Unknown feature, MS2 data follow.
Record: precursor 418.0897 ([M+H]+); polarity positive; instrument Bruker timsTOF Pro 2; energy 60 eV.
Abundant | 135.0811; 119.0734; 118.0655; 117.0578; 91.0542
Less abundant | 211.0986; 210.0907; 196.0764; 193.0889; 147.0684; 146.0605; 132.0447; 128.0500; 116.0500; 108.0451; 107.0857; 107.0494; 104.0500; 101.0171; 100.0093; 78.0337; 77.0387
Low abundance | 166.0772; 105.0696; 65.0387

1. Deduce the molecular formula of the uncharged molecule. C19H19N3O4S2
2. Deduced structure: Cc1cccc(OC(C)C(=O)Nc2ccc(S(=O)(=O)Nc3nccs3)cc2)c1
3. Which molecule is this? 2-(3-methylphenoxy)-N-{4-[(1,3-thiazol-2-yl)sulfamoyl]phenyl}propanamide
